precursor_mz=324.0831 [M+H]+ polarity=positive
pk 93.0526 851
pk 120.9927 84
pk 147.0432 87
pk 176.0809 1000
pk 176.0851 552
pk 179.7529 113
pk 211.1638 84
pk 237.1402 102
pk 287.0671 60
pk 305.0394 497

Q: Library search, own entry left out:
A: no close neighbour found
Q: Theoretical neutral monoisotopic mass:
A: 323.0762
Q: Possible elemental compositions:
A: C14H17N3O2S2 (-1.2 ppm), C7H19Cl2N5O5 (-1.5 ppm), C11H18NO8P (-3.7 ppm), C13H16ClF2NO4 (+6.9 ppm), C10H18F4NO2PS (+8.1 ppm); 74 CHNOPSFCl formulas within 10 ppm
Q: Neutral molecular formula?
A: C14H17N3O2S2
Q: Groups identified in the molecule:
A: primary amine; sulfonamide; benzene ring; thiazole
Q: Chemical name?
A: 4-[2-(1-aminocyclopentyl)-1,3-thiazol-4-yl]benzene-1-sulfonamide
Q: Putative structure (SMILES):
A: NC1(c2nc(-c3ccc(S(N)(=O)=O)cc3)cs2)CCCC1
Q: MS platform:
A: Bruker timsTOF Pro 2
Q: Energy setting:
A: 40 eV
Q: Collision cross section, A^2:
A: 219.5
